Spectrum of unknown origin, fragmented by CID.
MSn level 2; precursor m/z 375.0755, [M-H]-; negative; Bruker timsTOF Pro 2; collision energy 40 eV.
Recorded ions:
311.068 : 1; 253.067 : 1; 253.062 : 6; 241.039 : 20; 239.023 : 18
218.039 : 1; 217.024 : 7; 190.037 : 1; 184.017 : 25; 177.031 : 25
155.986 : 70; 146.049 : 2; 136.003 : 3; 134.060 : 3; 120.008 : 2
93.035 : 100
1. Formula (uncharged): C18H17ClN2O5
2. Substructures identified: amide, benzene ring, aryl chloride
3. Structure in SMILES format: O=C(COc1ccccc1)NCC(=O)Nc1cc2c(cc1Cl)OCCO2
